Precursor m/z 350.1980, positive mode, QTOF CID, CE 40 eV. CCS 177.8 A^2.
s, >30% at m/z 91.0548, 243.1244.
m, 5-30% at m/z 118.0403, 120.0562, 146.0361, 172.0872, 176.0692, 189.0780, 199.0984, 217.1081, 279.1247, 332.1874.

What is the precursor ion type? [M+H]+
Candidate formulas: C20H23N5O (+1.3 ppm), C17H33ClNO2P (-8.6 ppm), C20H28FNOS (+9.0 ppm); 30 CHNOPSFCl formulas within 10 ppm
Molecular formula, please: C20H23N5O
Structural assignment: CC1(C)CN(C(=O)c2nccn3ccnc23)CCN1Cc1ccccc1
